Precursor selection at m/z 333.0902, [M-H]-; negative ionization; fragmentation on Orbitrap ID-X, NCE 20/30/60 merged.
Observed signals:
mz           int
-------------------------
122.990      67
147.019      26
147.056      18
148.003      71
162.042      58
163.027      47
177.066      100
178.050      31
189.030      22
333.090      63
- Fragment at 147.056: C8H7N2O-
- Assign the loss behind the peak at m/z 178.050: C7H9NOS
- Elemental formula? C16H18N2O4S
- Structural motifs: amide; methoxy; benzene ring; thiophene
- Best-matching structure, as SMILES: COc1cc(OC)c(C=NNC(=O)Cc2cccs2)cc1OC
